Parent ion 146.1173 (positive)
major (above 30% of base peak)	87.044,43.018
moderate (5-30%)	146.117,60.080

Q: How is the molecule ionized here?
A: [M]+
Q: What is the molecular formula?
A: C7H16NO2+
Q: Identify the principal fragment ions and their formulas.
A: 87.044 C4H7O2+; 60.080 C3H10N+; 43.018 C2H3O+
Q: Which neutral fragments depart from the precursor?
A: C3H9N (trimethylamine) to 87.044
Q: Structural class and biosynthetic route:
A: Fatty acids / Fatty esters
Q: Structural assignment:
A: CC(=O)OCC[N+](C)(C)C
Q: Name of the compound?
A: acetylcholine
Q: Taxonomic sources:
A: Homo sapiens
Q: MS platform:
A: Orbitrap ID-X
Q: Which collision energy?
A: NCE 20/30/60 merged
